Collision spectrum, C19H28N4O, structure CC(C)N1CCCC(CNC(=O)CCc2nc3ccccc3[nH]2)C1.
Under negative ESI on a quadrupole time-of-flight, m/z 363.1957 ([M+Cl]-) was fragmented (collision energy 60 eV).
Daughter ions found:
**dominant (over 30%)** 143.061
**intermediate (5 to 30%)** 117.045, 130.053, 145.077, 171.056
